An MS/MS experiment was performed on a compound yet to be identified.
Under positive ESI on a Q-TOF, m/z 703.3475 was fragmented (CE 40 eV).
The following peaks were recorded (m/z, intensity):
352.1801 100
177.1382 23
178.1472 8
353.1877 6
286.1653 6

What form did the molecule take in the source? [2M+H]+. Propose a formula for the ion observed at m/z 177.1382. C11H17N2+. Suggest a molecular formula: C19H21N5O2. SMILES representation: C1CCCCC(c2ccncc2)N1C(=O)c1cnc2c(cnn2C)c1O.
